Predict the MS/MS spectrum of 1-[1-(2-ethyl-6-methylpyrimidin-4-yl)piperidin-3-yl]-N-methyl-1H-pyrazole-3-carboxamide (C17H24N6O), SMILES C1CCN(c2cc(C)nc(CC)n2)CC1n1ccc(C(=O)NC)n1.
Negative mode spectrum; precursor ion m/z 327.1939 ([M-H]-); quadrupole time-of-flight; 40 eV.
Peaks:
dominant, 30-100%: 136.0870 124.0501 67.0308 | minor, 0-5%: 122.0613
CCS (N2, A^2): 183.7
